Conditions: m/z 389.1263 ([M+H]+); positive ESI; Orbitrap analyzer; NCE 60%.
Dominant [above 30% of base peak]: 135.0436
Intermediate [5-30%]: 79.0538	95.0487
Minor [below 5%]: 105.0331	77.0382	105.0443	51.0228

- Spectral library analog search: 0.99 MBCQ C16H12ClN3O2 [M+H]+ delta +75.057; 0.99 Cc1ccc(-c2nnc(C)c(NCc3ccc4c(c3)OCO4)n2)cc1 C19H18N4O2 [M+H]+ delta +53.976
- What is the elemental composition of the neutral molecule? C20H21ClN2O4
- Elemental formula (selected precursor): C20H22ClN2O4+
- Top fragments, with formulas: 135.0436 C8H7O2+; 105.0331 C7H5O+; 95.0487 C6H7O+; 79.0538 C6H7+
- Indicative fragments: 135.0436 = methylenedioxybenzyl or methoxybenzoyl
- Compound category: Organoheterocyclic compounds > Benzodioxoles
- Which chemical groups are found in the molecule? amide; tertiary amine; benzene ring; piperazine; aryl chloride
- Elucidated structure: O=C(COc1ccc(Cl)cc1)N1CCN(Cc2ccc3c(c2)OCO3)CC1
- Which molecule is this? fipexide
